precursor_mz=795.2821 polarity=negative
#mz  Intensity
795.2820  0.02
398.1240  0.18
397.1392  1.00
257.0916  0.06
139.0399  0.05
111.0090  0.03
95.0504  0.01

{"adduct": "[2M-H]-", "neutral_mass": "398.1453", "formula": "C19H21F3N2O4", "groups": "carboxylic acid; amide; benzene ring; piperazine; trifluoromethyl", "smiles": "O=C(CC1(C(=O)O)CCC1)N1CCN(C(=O)c2cccc(C(F)(F)F)c2)CC1", "instrument": "Bruker timsTOF Pro 2", "collision_energy": "stepped 20/40/60 eV", "ccs": "265.7"}
